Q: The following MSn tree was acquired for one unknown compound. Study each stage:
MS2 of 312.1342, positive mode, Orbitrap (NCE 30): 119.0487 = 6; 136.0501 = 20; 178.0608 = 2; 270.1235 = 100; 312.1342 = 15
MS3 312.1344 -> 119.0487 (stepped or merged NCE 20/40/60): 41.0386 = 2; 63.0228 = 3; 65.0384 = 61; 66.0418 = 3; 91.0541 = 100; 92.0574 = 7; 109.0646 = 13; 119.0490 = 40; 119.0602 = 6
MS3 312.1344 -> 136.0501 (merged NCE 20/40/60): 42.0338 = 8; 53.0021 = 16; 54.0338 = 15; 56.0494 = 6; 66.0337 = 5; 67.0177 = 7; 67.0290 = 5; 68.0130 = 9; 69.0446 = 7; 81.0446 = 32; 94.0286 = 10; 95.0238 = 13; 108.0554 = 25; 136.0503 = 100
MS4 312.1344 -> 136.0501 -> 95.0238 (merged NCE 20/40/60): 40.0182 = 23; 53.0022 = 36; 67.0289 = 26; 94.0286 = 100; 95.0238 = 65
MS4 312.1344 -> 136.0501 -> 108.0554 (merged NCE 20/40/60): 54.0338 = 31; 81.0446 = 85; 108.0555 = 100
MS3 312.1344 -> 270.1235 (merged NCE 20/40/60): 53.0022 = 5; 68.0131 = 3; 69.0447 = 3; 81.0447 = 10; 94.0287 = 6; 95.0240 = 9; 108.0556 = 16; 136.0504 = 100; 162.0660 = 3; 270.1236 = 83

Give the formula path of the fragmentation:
C17H18N3O3+ -(C9H11N3O2)-> C8H7O+
C17H18N3O3+ -(C11H12O2)-> C6H6N3O+ -(C2H3N)-> C4H3N2O+
C17H18N3O3+ -(C11H12O2)-> C6H6N3O+ -(CO)-> C5H6N3+
C17H18N3O3+ -(C2H2O)-> C15H16N3O2+
- Ionization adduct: [M+H]+
- Chemical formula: C17H17N3O3
- Connectivity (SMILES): COc1ccc(C2CC(=O)c3cnc(NC(C)=O)nc3C2)cc1
